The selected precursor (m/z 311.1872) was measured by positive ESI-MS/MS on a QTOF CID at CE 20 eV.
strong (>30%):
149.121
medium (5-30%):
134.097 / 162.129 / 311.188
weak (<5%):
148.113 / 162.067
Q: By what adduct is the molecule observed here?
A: [M+H]+
Q: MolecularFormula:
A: C18H22N4O
Q: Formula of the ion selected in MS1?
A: C18H23N4O+
Q: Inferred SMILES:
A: c1(CN(CC)c2ccc(C)cc2C)cc(-c2cnn(C)c2)no1
Q: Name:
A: N-ethyl-2,4-dimethyl-N-{[3-(1-methyl-1H-pyrazol-4-yl)-1,2-oxazol-5-yl]methyl}aniline
